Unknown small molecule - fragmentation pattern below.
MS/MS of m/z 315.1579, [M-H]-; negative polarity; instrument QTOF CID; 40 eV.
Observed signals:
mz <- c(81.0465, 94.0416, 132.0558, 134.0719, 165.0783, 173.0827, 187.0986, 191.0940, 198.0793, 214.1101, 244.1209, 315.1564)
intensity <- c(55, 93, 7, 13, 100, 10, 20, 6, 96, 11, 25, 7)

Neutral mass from [M-H]-: 315.1579 + 1.0073 = 316.1652 Da.
Candidates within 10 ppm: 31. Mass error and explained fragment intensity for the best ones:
C15H20N6O2 +1.3 ppm, 100%
C12H21FN6O3 -2.3 ppm, 93%
C10H21ClN10 +4.0 ppm, 93%
Most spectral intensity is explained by C15H20N6O2; it sits at +1.3 ppm with RDBE 9.
The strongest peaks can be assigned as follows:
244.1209 C12H14N5O-, loss of C3H5NO
198.0793 C10H8N5-, loss of C5H11NO2
165.0783 C7H9N4O-, loss of C8H10N2O
94.0416 C4H4N3-, loss of C11H15N3O2
81.0465 C4H5N2-, loss of C11H14N4O2
This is N-ethyl-6-{[(2S,3S)-2-(1-methyl-1H-pyrazol-5-yl)oxolan-3-yl]amino}pyridazine-3-carboxamide (C15H20N6O2): CCNC(=O)c1ccc(NC2CCOC2c2ccnn2C)nn1
